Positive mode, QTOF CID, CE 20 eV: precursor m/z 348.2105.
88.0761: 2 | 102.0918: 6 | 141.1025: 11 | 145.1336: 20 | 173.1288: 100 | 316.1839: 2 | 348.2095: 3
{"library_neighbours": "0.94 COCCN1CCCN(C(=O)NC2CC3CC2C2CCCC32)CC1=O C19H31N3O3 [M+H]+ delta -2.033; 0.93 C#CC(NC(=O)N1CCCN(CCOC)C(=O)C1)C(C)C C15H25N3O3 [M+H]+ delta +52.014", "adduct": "[M+H]+", "neutral_mass": "347.2020", "candidate_formulas": "C18H31ClFNO2 (+1.4 ppm), C16H27F2N3O3 (+3.4 ppm), C14H29F4N3S (+4.0 ppm), C21H27F2NO (-8.2 ppm), C13H29ClF3N5 (-9.0 ppm); 29 CHNOPSFCl formulas within 10 ppm", "formula": "C16H27F2N3O3", "rdbe": "4", "groups": "lactam; methoxy; urea", "smiles": "COCCN1CCCN(C(=O)NCC2CCC(F)(F)CC2)CC1=O"}
